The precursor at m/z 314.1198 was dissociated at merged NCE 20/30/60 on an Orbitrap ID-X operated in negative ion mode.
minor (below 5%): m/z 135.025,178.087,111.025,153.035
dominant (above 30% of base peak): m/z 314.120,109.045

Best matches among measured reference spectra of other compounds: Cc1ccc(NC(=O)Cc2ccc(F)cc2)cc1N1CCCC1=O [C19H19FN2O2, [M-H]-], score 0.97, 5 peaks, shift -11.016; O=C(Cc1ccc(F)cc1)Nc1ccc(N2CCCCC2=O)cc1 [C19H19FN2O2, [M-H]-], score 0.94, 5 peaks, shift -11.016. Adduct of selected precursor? [M-H]-. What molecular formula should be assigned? C18H18FNO3. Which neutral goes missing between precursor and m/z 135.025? C10H13NO2. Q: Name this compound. N-[3-(1,3-dioxan-2-yl)phenyl]-2-(4-fluorophenyl)acetamide. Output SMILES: C1CCOC(c2cccc(NC(=O)Cc3ccc(F)cc3)c2)O1.
